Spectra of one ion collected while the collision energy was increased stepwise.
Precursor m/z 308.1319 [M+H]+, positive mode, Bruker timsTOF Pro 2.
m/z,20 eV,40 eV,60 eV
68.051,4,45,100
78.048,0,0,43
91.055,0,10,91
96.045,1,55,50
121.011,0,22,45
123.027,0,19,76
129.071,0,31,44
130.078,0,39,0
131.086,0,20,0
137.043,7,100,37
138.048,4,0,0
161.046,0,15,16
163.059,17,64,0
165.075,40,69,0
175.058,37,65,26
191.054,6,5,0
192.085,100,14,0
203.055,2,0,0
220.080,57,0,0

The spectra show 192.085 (C11H14NS+) as the strongest signal at low energy, with 68.051 (C4H6N+) taking its place at high energy.
{"fragments": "220.080 C12H14NOS+; 192.085 C11H14NS+; 175.058 C11H11S+; 165.075 C10H13S+; 163.059 C10H11S+; 137.043 C8H9S+; 131.086 C10H11+; 130.078 C10H10+", "formula": "C16H21NO3S", "smiles": "CCCC(=O)OCc1cccc(SC2CCN(C)C2=O)c1"}
